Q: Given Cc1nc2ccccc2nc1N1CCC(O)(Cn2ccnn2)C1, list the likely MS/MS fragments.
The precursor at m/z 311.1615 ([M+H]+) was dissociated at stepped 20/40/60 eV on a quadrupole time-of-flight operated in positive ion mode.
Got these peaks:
311.1623 → 828
224.1192 → 244
212.1191 → 62
172.0877 → 528
160.0878 → 149
145.0767 → 154
143.0612 → 1000
102.0345 → 368
CCS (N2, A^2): 167.5
